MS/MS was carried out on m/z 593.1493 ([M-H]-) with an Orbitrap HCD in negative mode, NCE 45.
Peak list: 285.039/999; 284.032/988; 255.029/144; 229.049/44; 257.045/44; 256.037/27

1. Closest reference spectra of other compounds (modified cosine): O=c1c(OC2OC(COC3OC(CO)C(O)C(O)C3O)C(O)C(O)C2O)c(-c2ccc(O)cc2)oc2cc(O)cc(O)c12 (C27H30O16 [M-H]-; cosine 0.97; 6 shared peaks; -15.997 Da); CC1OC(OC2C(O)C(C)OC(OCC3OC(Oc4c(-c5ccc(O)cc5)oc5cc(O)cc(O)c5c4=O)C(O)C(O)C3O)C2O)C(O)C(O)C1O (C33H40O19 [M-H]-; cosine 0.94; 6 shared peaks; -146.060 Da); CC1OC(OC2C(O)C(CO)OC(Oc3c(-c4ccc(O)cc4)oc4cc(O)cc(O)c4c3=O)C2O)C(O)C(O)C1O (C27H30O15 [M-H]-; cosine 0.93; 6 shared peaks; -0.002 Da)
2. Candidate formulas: C19H34Cl2F5N4O5P (+0.3 ppm), C19H37ClF2O14S (+0.9 ppm), C27H30O15 (-3.2 ppm), C20H35ClF3N6O3PS2 (-4.1 ppm); 446 CHNOPSFCl formulas within 5 ppm
3. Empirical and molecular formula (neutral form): C27H30O15
4. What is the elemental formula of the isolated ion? C27H29O15-
5. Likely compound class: Phenylpropanoids and polyketides > Flavonoids > Flavonoid glycosides
6. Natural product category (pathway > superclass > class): Shikimates and Phenylpropanoids; Flavonoids; Flavonols
7. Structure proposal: CC1OC(OCC2OC(Oc3c(-c4ccc(O)cc4)oc4cc(O)cc(O)c4c3=O)C(O)C(O)C2O)C(O)C(O)C1O
8. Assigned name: Nicotiflorin
9. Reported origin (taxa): Ginkgo biloba, Camellia sinensis, Prunus avium and 135 more
